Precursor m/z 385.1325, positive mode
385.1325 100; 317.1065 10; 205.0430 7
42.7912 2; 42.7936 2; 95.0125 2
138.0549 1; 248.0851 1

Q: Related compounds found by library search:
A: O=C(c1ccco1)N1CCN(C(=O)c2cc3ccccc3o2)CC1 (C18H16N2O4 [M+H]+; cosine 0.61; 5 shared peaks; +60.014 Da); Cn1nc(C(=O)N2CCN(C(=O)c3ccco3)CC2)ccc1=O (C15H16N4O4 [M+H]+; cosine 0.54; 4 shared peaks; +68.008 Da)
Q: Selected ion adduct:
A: [M+H]+
Q: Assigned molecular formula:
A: C19H20N4O3S
Q: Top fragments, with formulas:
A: 317.1065 C15H17N4O2S+, 205.0430 C10H9N2OS+
Q: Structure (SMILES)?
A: Cn1c(N2CCN(C(=O)c3ccco3)CC2)nc2sc3c(c2c1=O)CCC3
Q: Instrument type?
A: Orbitrap ID-X
Q: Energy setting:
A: NCE 20%
